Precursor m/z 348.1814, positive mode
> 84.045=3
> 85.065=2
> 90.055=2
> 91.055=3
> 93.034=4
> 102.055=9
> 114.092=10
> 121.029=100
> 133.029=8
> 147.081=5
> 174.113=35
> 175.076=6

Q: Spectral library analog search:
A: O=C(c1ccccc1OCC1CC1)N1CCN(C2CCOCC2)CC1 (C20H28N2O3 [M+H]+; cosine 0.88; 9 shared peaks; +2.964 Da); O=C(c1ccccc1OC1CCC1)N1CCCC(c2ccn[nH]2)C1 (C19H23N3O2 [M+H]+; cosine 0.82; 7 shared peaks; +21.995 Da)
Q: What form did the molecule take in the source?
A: [M+H]+
Q: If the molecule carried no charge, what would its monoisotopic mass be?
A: 347.1733
Q: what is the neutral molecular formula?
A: C19H25NO5
Q: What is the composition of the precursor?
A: C19H26NO5+
Q: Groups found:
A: carboxylic acid, amide, benzene ring
Q: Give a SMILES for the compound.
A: O=C(O)CCN(C(=O)c1ccccc1OCC1CC1)C1CCOCC1
Q: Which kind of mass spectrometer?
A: Bruker timsTOF Pro 2
Q: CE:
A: 40 eV
Q: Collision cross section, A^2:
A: 178.8
